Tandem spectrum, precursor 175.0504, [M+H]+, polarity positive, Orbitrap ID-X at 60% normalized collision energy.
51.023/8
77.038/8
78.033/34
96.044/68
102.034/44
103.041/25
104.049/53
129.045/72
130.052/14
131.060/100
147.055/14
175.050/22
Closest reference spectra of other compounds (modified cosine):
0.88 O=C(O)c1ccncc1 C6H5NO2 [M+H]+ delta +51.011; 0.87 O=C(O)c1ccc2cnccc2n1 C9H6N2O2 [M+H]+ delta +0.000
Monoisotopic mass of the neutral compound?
174.0429
Which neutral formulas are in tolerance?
C9H6N2O2 (+1.1 ppm), C4H9F3N2S (-4.2 ppm), C6H10ClF3 (+4.7 ppm)
Formula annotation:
C9H6N2O2
Give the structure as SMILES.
c12cnccc1nccc2C(=O)O
